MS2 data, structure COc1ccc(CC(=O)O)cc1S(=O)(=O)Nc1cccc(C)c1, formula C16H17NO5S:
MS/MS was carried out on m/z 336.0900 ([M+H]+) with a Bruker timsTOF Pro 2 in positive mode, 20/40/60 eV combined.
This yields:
```
(77.039 5%) C6H5+
(106.065 55%) C7H8N+
(107.074 100%) C7H9N+
(119.049 4%) C8H7O+
(121.066 8%) C8H9O+
(122.060 8%)
(170.028 7%) C7H8NO2S+
(194.096 5%)
```
Ion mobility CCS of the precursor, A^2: 177.5
